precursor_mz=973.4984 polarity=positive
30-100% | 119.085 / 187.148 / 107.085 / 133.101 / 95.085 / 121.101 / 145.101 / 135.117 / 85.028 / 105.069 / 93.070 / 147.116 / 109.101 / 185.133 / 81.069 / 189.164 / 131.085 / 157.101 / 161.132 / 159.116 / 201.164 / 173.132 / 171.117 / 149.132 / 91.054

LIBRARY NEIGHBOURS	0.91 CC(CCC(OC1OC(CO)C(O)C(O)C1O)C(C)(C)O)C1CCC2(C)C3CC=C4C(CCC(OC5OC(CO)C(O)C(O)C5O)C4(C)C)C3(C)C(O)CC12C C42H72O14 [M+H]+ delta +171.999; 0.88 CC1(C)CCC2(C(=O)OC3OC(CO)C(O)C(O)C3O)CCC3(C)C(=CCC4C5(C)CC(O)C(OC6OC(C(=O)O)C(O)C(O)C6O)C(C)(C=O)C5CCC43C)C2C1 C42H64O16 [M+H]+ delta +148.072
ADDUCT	[M+H]+
FORMULA	C48H76O20
FRAGMENTS	85.028 C4H5O2+; 81.069 C6H9+
CLASS	Lipids and lipid-like molecules / Steroids and steroid derivatives
NP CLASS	Terpenoids; Triterpenoids; Lupane triterpenoids
SMILES	C=C(C)C1CCC2(C(=O)OC3OC(COC4OC(CO)C(OC5OC(C)C(O)C(O)C5O)C(O)C4O)C(O)C(O)C3O)CCC3(C)C(CC(O)C4C5(C)C(CC(=O)O)OC(C)(C)C5CCC43C)C12
NAME	Isochiisanoside
REPORTED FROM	Eleutherococcus divaricatus, Eleutherococcus sessiliflorus, Eleutherococcus senticosus
INSTRUMENT	Orbitrap ID-X
COLLISION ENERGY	NCE 60%
